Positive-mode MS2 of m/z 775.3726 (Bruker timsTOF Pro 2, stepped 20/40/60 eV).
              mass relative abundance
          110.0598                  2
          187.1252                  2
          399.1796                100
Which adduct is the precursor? [2M+Na]+. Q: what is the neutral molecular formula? C22H24N4O2. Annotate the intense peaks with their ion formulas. 399.1796 C22H24N4NaO2+. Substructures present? amide; nitrile; benzene ring; pyridine; indole. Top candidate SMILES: Cc1[nH]c(=O)c(C#N)c(C)c1CCC(=O)NCCCn1ccc2ccccc21.
